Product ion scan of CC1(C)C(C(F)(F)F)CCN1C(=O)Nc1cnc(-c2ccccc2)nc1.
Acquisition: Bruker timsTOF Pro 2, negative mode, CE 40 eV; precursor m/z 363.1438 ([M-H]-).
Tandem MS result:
<mz_values>170.0731 196.0518 143.0617</mz_values>
<intensity_values>100.0 20.0 3.6</intensity_values>
Collision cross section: 186.2
